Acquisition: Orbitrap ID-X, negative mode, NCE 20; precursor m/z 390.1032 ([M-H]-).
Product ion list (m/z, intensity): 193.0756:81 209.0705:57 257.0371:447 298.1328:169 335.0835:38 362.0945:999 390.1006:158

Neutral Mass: 391.1103
Candidate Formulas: C20H17N5O2S (+0.5 ppm), C11H17F4N5O6 (-2.6 ppm), C15H18ClN9S (+2.6 ppm), C17H16ClF2N7 (-4.9 ppm); 71 CHNOPSFCl formulas within 5 ppm
Formula: C20H17N5O2S
Precursor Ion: C20H16N5O2S-
Rdbe: 15
Smiles: Cc1ccccc1NS(=O)(=O)c1ccc(-c2ccc(-n3cnnn3)cc2)cc1
